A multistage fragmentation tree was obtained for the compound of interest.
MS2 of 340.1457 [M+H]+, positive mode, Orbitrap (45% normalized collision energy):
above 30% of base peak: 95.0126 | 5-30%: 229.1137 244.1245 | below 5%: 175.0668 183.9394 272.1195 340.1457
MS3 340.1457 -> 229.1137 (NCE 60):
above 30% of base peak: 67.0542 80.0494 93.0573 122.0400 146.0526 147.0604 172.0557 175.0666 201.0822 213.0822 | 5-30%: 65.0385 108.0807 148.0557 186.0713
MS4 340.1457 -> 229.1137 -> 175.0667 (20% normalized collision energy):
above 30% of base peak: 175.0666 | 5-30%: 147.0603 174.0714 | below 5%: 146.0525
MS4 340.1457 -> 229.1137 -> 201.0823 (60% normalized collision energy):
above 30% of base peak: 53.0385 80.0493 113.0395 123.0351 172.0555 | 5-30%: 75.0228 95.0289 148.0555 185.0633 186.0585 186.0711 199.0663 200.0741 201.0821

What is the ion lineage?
C19H19FN3O2+ -(C5H5NO2)-> C14H14FN2+ -(C4H6)-> C10H8FN2+
C19H19FN3O2+ -(C5H5NO2)-> C14H14FN2+ -(C2H4)-> C12H10FN2+
formula: C19H18FN3O2
smiles: O=C(c1ccoc1)N1CCCC(c2cc(-c3ccc(F)cc3)n[nH]2)C1
name: 3-[3-(4-FLUOROPHENYL)-1H-PYRAZOL-5-YL]-1-(FURAN-3-CARBONYL)PIPERIDINE
